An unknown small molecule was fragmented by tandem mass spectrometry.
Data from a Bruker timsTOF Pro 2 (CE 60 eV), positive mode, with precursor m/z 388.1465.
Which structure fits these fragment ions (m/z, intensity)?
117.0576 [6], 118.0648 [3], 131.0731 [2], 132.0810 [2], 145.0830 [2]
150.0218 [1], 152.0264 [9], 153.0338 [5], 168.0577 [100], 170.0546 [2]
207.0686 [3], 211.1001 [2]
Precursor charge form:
[M+H]+
Neutral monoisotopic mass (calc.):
387.1383
Parent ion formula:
C17H27ClN3O3S+
Give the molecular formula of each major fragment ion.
207.0686 C11H12ClN2+; 168.0577 C9H11ClN+; 152.0264 C8H7ClN+; 118.0648 C8H8N+; 117.0576 C8H7N+
Determine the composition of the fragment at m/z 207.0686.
C11H12ClN2+
The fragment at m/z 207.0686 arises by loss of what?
C6H15NO3S
What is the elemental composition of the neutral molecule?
C17H26ClN3O3S
Rings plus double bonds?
6
Present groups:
aniline nitrogen, sulfonamide, benzene ring, piperazine, aryl chloride
Proposed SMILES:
Cc1cccc(Cl)c1N1CCN(S(=O)(=O)N(C)C2CCOCC2)CC1
